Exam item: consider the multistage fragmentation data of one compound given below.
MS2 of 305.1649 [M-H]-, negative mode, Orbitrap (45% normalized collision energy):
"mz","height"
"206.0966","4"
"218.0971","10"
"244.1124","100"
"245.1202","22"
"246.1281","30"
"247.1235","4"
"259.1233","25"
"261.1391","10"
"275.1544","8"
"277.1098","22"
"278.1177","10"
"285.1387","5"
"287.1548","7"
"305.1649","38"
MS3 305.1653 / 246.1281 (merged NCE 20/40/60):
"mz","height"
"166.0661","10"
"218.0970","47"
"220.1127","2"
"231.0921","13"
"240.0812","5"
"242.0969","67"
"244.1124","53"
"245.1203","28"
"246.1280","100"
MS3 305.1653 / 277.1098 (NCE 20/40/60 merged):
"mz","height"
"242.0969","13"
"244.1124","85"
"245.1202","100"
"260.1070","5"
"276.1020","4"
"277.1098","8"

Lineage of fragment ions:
C20H21N2O-, minus C2H5NO gives C18H16N-
formula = C20H22N2O
class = Organoheterocyclic compounds > Indoles and derivatives > Carbazoles
name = CASIN
smiles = OCCNC1CCCc2c1[nH]c1ccc(-c3ccccc3)cc21
